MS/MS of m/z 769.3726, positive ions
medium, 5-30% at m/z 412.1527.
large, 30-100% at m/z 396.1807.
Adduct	[2M+Na]+
Formula	C19H24FN5O2
Instrument	Bruker timsTOF Pro 2
Collision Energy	20 eV
Ccs	257.1
